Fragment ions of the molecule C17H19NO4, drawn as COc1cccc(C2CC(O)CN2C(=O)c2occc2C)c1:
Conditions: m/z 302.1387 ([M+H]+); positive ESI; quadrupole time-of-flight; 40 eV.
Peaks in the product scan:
big peaks, > 30 % | 109.029 [C6H5O2+]
mid-size peaks, 5–30 % | 159.081 [C11H11O+] / 144.058 [C10H8O+]
small peaks, ≤ 5 % | 127.055 [C10H7+] / 116.063 [C9H8+]
